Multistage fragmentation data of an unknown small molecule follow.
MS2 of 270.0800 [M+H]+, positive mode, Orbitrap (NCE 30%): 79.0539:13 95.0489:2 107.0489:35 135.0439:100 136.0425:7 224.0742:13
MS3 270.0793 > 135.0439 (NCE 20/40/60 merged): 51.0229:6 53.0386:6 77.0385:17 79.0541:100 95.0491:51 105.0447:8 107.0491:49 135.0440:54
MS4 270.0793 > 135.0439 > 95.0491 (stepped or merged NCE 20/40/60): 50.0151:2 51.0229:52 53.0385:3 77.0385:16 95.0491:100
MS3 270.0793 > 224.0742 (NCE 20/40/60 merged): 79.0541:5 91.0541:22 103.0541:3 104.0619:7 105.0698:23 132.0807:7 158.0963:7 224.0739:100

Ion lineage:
C12H16NO4S+ -(C4H9NO2S)-> C8H7O2+ -(C2O)-> C6H7O+
C12H16NO4S+ -(CH2O2)-> C11H14NO2S+
formula: C12H15NO4S
smiles: O=C(O)C(c1ccccc1)N1CCS(=O)(=O)CC1
